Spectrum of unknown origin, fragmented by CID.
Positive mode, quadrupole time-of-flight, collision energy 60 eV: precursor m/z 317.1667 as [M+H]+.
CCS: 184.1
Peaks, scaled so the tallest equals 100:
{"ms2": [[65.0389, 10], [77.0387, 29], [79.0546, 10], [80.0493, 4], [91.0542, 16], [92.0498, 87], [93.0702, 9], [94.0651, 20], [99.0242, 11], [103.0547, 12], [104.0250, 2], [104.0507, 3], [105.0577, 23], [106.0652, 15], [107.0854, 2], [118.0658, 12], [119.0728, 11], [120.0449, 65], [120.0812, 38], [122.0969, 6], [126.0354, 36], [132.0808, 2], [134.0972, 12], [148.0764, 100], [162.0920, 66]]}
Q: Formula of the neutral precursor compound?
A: C18H21FN2O2
Q: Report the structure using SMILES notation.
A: CCCN(CC)c1ccc(C(=O)Nc2ccc(O)cc2F)cc1
